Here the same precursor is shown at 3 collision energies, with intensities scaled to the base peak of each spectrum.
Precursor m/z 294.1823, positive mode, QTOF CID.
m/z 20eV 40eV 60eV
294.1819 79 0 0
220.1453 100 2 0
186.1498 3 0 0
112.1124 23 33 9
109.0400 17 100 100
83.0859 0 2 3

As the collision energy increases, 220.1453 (C12H18N3O+) gives way to 109.0400 (C5H5N2O+) as the dominant ion.
1. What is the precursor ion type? [M+H]+
2. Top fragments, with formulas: 220.1453 C12H18N3O+, 112.1124 C7H14N+, 109.0400 C5H5N2O+
3. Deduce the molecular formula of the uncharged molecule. C15H23N3O3
4. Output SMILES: CCOC(=O)C1(C(C)C)CCN(C(=O)c2cc(C)n[nH]2)C1
5. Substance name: ethyl 1-(3-methyl-1H-pyrazole-5-carbonyl)-3-(propan-2-yl)pyrrolidine-3-carboxylate
